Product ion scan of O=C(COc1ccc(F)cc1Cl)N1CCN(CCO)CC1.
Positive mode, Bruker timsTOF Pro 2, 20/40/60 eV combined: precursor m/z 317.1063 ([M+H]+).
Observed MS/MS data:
major (>30%)	317.1068 [C14H19ClFN2O3+]
moderate (5-30%)	86.0600 [C4H8NO+],99.0921 [C5H11N2+],74.0600 [C3H8NO+],87.0675 [C4H9NO+],274.0649 [C12H14ClFNO3+],131.1183 [C6H15N2O+],141.1026 [C7H13N2O+]
Collision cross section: 172.3
